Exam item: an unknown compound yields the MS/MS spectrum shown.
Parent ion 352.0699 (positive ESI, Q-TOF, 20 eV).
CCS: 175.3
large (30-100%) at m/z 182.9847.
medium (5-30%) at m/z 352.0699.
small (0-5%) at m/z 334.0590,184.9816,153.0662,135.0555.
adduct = [M+H]+
neutral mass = 351.0622
precursor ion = C15H15ClN3O5+
fragments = 182.9847 C8H4ClO3+
formula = C15H14ClN3O5
rdbe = 10
groups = amide, benzene ring, pyrazole, aryl chloride
smiles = O=C(NC1COCC1Oc1cn[nH]c1)c1cc(Cl)c2c(c1)OCO2
